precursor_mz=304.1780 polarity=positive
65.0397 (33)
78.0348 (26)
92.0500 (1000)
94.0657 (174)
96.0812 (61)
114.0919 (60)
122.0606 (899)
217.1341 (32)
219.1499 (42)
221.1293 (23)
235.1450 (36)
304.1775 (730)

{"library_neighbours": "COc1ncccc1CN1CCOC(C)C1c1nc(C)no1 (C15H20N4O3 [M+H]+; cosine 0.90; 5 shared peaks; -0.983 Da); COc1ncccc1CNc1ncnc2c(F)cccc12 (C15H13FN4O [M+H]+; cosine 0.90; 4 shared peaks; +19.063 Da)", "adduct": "[M+H]+", "neutral_mass": "303.1695", "formula": "C15H21N5O2", "groups": "alcohol; methoxy; tertiary amine; pyridine; piperidine", "smiles": "COc1ncccc1CN1CCCC(O)(Cn2ccnn2)C1", "instrument": "Bruker timsTOF Pro 2", "collision_energy": "20/40/60 eV combined"}
